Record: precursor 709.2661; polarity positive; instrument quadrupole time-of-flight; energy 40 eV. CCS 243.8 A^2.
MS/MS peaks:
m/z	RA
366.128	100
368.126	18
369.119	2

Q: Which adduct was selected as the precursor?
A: [2M+Na]+
Q: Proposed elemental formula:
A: C15H25N3O2S2
